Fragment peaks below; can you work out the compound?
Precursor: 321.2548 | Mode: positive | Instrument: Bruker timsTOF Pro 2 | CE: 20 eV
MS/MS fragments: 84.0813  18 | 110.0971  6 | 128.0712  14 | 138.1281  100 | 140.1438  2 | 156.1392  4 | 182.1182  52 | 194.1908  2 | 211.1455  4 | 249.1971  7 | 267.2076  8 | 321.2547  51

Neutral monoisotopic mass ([M+H]+): 321.2548 - 1.0073 = 320.2475 Da
Within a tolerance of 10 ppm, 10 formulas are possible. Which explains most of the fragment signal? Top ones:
C12H32N8S +1.4 ppm, 64%
C19H32N2O2 +3.6 ppm, 100%
C14H33ClN6 +6.2 ppm, 16%
C14H30F2N6 -7.7 ppm, 59%
C12H29FN8O +8.4 ppm, 63%
In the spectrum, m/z 128.0712 is attributed to C6H10NO2+ from C19H32N2O2, which C12H32N8S cannot reproduce.
Consensus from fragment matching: C19H32N2O2 (+3.6 ppm error, RDBE 5).
Annotated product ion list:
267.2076 C15H27N2O2+, loss of C4H6
249.1971 C15H25N2O+, loss of C4H8O
211.1455 C11H19N2O2+, loss of C8H14
182.1182 C10H16NO2+, loss of C9H17N
156.1392 C9H18NO+, loss of C10H15NO
138.1281 C9H16N+, loss of C10H17NO2
128.0712 C6H10NO2+, loss of C13H23N
110.0971 C7H12N+, loss of C12H21NO2
84.0813 C5H10N+, loss of C14H23NO2; tetrahydropyridinium (piperidine type)
What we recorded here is 3-cyclobutoxy-N-[(1R,2S)-2-cyclohexylcyclopropyl]piperidine-1-carboxamide, with formula C19H32N2O2 and SMILES O=C(NC1CC1C1CCCCC1)N1CCCC(OC2CCC2)C1.
